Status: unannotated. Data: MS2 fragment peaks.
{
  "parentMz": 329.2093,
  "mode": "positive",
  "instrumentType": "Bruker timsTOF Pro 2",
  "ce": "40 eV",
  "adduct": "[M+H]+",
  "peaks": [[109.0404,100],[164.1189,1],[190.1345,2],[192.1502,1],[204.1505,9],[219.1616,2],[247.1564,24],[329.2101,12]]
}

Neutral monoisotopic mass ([M+H]+): 329.2093 - 1.0073 = 328.2020 Da
My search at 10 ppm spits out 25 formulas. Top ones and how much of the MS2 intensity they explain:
C14H25FN6O2 -0.8 ppm, 100%
C15H29N4O2P -2.4 ppm, 100%
C17H24N6O +2.6 ppm, 100%
C16H29ClN4O -2.9 ppm, 99%
C16H28N2O5 +6.7 ppm, 83%
Equal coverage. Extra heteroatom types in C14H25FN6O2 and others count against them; C17H24N6O stands (+2.6 ppm, RDBE 9).
Fragment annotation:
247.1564 C13H19N4O+, loss of C4H6N2
204.1505 C12H18N3+, loss of C5H7N3O
109.0404 C5H5N2O+, loss of C12H20N4
Interpreted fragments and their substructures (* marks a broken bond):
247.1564 *C(=O)N1CCCC(c2nnc3n2CCCCC3)C1
204.1505 *CCCC(C*)c1nnc2n1CCCCC2
109.0404 *C(=O)c1cnn(C)c1
It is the C17H24N6O compound drawn as Cn1cc(C(=O)N2CCCC(c3nnc4n3CCCCC4)C2)cn1.
